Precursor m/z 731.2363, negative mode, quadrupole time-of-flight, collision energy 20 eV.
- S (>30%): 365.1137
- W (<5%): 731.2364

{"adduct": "[2M-H]-", "formula": "C20H18N2O5", "fragments": "365.1137 C20H17N2O5-"}
